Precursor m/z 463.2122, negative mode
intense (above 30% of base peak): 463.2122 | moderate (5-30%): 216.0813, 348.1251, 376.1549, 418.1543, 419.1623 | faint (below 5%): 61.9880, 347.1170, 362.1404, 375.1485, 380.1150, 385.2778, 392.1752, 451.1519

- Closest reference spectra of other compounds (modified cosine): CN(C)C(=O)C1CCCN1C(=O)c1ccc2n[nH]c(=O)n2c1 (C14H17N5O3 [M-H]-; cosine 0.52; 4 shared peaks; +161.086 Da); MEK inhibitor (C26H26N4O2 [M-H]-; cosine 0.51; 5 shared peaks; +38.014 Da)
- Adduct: [M-H]-
- Formula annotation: C29H28N4O2
- Molecular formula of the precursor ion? C29H27N4O2-
- So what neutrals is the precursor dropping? C2H7N (dimethylamine or ethylamine) to 418.1543
- Functional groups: amide; tertiary amine; benzene ring; indole; alkyne
- Proposed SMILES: CCNC(=O)C#Cc1ccc2c(C(=Nc3ccc(CN(C)C)cc3)c3ccccc3)c(O)[nH]c2c1
- Which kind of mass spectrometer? Orbitrap ID-X, MSn scans merged into one pseudo-MS2
- Energy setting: stepped or merged NCE 20/40/45/60
